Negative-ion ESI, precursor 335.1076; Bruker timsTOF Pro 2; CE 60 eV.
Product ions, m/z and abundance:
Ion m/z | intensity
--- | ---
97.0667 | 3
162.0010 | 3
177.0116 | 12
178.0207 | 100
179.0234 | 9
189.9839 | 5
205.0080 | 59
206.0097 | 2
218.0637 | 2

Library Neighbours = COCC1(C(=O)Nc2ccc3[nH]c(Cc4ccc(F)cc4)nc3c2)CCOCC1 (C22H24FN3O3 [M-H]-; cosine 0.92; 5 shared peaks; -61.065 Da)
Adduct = [M-H]-
Candidate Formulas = C16H20N2O4S (+1.5 ppm), C19H17ClN4 (+2.1 ppm), C11H21ClN6O2S (+4.0 ppm), C14H17FN6OS (-5.9 ppm); 76 CHNOPSFCl formulas within 10 ppm
Formula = C16H20N2O4S
Fragments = 205.0080 C9H5N2O2S-; 178.0207 C8H6N2OS-; 177.0116 C8H5N2OS-; 162.0010 C8H4NOS-; 97.0667 C6H9O-
Groups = carboxylic acid; amide; methoxy; benzene ring; thiazole
Smiles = COc1cc2nc(C)sc2cc1NC(=O)CC(C)(C)CC(=O)O
